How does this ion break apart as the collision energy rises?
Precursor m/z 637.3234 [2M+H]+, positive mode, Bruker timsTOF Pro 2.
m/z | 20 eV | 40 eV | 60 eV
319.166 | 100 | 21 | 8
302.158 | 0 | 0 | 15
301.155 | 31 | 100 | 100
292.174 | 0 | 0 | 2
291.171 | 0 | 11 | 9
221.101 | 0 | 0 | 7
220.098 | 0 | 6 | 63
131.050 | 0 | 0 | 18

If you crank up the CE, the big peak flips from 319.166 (C17H23N2O4+) to 301.155 (C17H21N2O3+).
FRAGMENTS	319.166 C17H23N2O4+; 301.155 C17H21N2O3+; 291.171 C16H23N2O3+; 220.098 C12H14NO3+; 131.050 C9H7O+
FORMULA	C17H22N2O4
NAME	4-{3-oxo-3-[3-oxo-2-(propan-2-yl)piperazin-1-yl]propyl}benzoic acid
SMILES	CC(C)C1C(=O)NCCN1C(=O)CCc1ccc(C(=O)O)cc1
